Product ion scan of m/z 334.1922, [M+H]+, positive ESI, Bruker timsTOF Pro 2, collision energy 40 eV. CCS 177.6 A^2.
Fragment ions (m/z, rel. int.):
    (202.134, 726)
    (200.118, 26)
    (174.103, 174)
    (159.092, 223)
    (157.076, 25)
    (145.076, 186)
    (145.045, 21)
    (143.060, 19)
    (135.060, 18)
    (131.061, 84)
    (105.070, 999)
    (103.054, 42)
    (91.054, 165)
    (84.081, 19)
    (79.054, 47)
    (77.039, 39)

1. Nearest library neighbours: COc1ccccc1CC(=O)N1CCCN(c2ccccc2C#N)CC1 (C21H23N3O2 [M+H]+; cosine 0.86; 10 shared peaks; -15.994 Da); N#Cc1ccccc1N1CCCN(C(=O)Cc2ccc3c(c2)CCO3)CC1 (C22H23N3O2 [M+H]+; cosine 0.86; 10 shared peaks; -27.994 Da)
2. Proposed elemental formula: C21H23N3O
3. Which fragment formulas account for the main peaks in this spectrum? 202.134 C12H16N3+; 159.092 C10H11N2+; 105.070 C8H9+
4. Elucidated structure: N#Cc1ccc(N2CCCN(C(=O)CCc3ccccc3)CC2)cc1
